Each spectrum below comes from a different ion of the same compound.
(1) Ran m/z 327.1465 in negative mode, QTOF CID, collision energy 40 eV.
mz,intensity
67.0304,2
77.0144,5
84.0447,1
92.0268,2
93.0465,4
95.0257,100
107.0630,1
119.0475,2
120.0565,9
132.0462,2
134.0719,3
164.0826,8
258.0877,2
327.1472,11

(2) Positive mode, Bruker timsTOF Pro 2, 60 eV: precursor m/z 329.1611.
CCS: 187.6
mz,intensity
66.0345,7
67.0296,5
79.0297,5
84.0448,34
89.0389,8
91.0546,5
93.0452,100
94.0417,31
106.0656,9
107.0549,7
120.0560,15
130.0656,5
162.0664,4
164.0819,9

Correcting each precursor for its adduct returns 328.1538 from 327.1465 as [M-H]-; 328.1538 from 329.1611 as [M+H]+.
1. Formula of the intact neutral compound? C17H20N4O3
2. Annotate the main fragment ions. from the [M+H]+ precursor, 164.0819 C8H10N3O+; 120.0560 C6H6N3+; 106.0656 C7H8N+; 94.0417 C4H4N3+; 84.0448 C4H6NO+
3. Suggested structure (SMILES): c1cnc(N2CCOCC2)nc1C(=O)Nc1cccc(COC)c1
